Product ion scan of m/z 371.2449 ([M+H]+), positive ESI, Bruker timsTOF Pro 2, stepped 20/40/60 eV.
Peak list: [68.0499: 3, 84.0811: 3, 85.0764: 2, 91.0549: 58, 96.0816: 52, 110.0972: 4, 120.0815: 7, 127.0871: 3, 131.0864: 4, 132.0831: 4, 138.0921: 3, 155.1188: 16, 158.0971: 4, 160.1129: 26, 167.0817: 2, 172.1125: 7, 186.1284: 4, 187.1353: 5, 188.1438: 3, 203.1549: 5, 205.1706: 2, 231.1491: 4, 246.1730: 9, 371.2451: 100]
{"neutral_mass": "370.2369", "precursor_ion": "C21H31N4O2+", "fragments": "160.1129 C11H14N+, 96.0816 C6H10N+, 91.0549 C7H7+", "formula": "C21H30N4O2", "smiles": "Cc1nn(C)c(C)c1OCC(=O)NC(C)C1CCN(Cc2ccccc2)C1"}
